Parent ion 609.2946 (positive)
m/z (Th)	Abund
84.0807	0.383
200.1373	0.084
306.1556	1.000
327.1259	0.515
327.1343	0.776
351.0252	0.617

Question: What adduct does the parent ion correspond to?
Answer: [2M+H]+
Question: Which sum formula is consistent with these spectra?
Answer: C16H20N2O4
Question: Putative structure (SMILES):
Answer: O1COc2cc(CCC(=O)NC3CCCCNC3=O)ccc21
Question: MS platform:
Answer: Bruker timsTOF Pro 2
Question: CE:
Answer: 40 eV
Question: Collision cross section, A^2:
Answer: 232.2
